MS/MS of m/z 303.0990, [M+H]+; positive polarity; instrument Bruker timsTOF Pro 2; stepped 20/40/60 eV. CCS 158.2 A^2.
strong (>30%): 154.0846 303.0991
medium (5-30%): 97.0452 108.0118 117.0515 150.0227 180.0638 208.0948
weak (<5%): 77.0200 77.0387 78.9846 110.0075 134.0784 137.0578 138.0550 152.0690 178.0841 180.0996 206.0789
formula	C10H17F3N2O3S
smiles	CS(=O)(=O)NCCC(=O)N1CCCC(C(F)(F)F)C1
